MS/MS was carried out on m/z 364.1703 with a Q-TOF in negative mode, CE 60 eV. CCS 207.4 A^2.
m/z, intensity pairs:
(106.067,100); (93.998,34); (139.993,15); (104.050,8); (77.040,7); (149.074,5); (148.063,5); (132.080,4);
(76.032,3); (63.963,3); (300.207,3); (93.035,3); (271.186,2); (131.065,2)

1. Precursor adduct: [M-H]-
2. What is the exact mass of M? 365.1773
3. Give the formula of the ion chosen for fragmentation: C18H26N3O3S-
4. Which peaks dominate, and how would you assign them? 132.080 C9H10N-; 106.067 C7H8N-; 104.050 C7H6N-; 77.040 C6H5-; 76.032 C6H4-; 63.963 O2S-
5. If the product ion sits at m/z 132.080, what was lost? C9H16N2O3S
6. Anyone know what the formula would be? C18H27N3O3S
7. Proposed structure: CNS(=O)(=O)c1ccc(C(=O)NC2CCN(C3CCCC3)CC2)cc1
8. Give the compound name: N-(1-cyclopentylpiperidin-4-yl)-4-(methylsulfamoyl)benzamide
